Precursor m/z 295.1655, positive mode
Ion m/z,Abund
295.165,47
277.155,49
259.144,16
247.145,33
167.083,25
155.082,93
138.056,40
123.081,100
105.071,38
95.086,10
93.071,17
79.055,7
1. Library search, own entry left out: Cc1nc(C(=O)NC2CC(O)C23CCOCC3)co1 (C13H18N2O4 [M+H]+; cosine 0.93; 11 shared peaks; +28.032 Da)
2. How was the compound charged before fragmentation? [M+H]+
3. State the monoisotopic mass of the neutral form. 294.1580
4. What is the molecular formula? C15H22N2O4
5. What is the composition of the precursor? C15H23N2O4+
6. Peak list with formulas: 277.155 C15H21N2O3+; 247.145 C14H19N2O2+; 167.083 C8H11N2O2+; 155.082 C7H11N2O2+; 138.056 C7H8NO2+; 123.081 C8H11O+; 105.071 C8H9+; 93.071 C7H9+
7. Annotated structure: CCCc1cc(C(=O)NC2CC(O)C23CCOCC3)no1
8. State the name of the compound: N-[(1R,3R)-3-hydroxy-7-oxaspiro[3.5]nonan-1-yl]-5-propyl-1,2-oxazole-3-carboxamide
9. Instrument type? Bruker timsTOF Pro 2
10. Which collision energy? 20 eV
11. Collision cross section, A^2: 170.7
